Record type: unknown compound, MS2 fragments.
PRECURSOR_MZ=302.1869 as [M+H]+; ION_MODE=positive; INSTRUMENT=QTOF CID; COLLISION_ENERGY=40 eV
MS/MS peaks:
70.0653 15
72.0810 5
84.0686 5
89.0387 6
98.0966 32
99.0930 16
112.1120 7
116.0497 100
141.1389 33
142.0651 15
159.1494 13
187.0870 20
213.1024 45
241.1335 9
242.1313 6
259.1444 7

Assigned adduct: [M+H]+. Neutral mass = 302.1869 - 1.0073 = 301.1796 Da.
Within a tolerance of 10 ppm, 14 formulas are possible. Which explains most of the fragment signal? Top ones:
C8H25FN7O2P +1.6 ppm, 63%
C17H23N3O2 +2.0 ppm, 95%
C12H24ClN7 +4.8 ppm, 53%
C10H20FN9O +7.1 ppm, 57%
Top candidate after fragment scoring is C17H23N3O2 at +2.0 ppm with RDBE 8.
Main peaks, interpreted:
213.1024 C13H13N2O+, loss of C4H11NO
187.0870 C11H11N2O+, loss of C6H13NO
159.1494 C8H19N2O+, loss of C9H5NO
142.0651 C10H8N+, loss of C7H16N2O2
141.1389 C8H17N2+, loss of C9H7NO2
116.0497 C8H6N+, loss of C9H18N2O2
99.0930 C5H11N2+, loss of C12H13NO2
98.0966 C6H12N+, loss of C11H12N2O2
70.0653 C4H8N+, loss of C13H16N2O2
Substructures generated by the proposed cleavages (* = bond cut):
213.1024 *CCN(CC*)C(=O)Cc1ccc(C#N)cc1
159.1494 *N1CCN(CC(O)CC)CC1
141.1389 *C(CC)CN1CCN(*)CC1
116.0497 *Cc1ccc(C#N)cc1
Pretty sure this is CCC(O)CN1CCN(C(=O)Cc2ccc(C#N)cc2)CC1 - formula checks out as C17H23N3O2.
